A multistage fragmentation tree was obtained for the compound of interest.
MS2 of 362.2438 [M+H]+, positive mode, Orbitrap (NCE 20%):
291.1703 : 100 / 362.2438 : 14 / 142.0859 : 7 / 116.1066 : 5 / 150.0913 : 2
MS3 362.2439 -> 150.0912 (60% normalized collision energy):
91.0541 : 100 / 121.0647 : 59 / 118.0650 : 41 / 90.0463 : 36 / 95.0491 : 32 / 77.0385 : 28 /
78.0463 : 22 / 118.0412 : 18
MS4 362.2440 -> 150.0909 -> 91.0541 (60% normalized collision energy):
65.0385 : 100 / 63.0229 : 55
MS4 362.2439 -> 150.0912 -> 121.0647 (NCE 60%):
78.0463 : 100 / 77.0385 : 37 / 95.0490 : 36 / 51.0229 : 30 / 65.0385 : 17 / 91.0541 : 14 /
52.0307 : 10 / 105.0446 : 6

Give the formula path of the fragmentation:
C20H32N3O3+ -(C11H20N2O2)-> C9H12NO+ -(C2H5NO)-> C7H7+
C20H32N3O3+ -(C11H20N2O2)-> C9H12NO+ -(CH3N)-> C8H9O+
{"formula": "C20H31N3O3", "smiles": "COc1ccc(C(CNC(=O)N2CCOC(C)(C)C2)N2CCCC2)cc1"}
